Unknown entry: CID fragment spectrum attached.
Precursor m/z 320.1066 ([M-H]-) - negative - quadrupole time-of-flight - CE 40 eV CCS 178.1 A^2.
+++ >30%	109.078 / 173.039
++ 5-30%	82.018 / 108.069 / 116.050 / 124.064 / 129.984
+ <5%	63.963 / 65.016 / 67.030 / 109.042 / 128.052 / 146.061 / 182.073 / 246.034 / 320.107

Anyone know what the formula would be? C15H19N3O3S. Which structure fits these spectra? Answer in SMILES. c1ccc(C=CCO)c(NS(=O)(=O)c2cn(C(C)C)cn2)c1.
